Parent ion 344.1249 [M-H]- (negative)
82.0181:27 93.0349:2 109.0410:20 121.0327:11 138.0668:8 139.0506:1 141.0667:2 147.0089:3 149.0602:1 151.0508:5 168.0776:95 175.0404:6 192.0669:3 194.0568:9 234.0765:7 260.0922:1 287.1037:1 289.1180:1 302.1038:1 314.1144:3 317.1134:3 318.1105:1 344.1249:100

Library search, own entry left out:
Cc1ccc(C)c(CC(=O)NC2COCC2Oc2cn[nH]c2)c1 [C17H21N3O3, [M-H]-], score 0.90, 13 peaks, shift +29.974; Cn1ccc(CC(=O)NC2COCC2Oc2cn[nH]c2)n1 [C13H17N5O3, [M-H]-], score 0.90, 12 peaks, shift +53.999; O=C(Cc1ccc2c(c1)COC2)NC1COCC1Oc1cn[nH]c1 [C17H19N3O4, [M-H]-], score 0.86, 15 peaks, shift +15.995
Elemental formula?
C17H19N3O5
Give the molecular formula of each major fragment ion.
234.0765 C12H12NO4-; 194.0568 C8H8N3O3-; 175.0404 C10H7O3-; 168.0776 C7H10N3O2-; 151.0508 C7H7N2O2-; 138.0668 C6H8N3O-; 109.0410 C5H5N2O-; 82.0181 C3H2N2O-
Inferred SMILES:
O=C(Cc1ccc2c(c1)OCCO2)NC1COCC1Oc1cn[nH]c1
Instrument:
Bruker timsTOF Pro 2
CE:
20/40/60 eV combined
CCS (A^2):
176.6
